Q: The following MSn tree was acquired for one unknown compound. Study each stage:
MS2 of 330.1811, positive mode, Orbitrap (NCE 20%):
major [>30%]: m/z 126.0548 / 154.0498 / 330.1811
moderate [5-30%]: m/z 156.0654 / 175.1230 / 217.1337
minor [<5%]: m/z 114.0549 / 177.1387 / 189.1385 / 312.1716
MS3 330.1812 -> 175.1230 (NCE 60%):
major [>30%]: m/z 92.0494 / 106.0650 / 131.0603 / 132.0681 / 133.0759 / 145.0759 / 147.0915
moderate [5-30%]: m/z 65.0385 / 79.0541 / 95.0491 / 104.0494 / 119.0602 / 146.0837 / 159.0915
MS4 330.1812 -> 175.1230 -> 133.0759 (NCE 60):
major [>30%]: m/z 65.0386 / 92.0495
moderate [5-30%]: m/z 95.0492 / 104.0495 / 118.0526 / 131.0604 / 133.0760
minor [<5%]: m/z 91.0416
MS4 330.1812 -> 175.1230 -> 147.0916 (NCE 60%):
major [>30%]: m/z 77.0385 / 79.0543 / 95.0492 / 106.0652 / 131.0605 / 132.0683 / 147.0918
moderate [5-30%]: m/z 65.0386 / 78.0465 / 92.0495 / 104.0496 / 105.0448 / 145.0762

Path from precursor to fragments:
C18H24N3O3+ -(C7H9NO3)-> C11H15N2+ -(C3H6)-> C8H9N2+
C18H24N3O3+ -(C7H9NO3)-> C11H15N2+ -(C2H4)-> C9H11N2+
ADDUCT	[M+H]+
FORMULA	C18H23N3O3
SMILES	Cc1cc(COCC(=O)N2c3ccccc3N(C)CCC2C)no1
